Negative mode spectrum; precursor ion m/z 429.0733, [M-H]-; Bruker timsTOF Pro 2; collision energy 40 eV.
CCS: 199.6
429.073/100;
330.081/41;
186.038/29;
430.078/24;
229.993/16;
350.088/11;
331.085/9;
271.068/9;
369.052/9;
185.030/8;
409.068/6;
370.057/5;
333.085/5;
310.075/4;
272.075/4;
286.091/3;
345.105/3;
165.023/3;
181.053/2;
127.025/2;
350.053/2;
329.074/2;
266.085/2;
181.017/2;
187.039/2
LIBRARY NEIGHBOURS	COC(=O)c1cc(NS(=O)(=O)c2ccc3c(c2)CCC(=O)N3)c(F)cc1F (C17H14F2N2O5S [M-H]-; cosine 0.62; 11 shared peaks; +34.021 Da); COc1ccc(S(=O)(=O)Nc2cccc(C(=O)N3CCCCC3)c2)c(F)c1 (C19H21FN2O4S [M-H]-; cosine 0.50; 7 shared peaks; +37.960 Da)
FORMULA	C21H16F2N2O4S
GROUPS	ester; methoxy; aniline nitrogen; sulfonamide; benzene ring; indole; aryl fluoride
SMILES	COC(=O)c1cc(NS(=O)(=O)c2ccc3c(c2)c2ccccc2n3C)c(F)cc1F
